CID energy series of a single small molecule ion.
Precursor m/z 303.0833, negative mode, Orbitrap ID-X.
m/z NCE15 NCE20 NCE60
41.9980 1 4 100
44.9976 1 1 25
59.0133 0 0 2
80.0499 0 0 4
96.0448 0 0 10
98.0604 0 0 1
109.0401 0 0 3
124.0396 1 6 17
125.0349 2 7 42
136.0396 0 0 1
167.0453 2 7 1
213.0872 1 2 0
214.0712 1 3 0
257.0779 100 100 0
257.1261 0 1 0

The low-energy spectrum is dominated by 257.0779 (C10H13N2O6-), the high-energy spectrum by 41.9980 (CNO-).
Precursor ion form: [M+HCOO]-. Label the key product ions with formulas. 257.0779 C10H13N2O6-; 125.0349 C5H5N2O2-; 124.0396 C6H6NO2-; 41.9980 CNO-. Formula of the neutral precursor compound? C10H14N2O6. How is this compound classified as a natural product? Carbohydrates / Nucleosides / Pyrimidine nucleos(t)ides. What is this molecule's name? 5-Methyluridine. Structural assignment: Cc1cn(C2OC(CO)C(O)C2O)c(=O)[nH]c1=O.
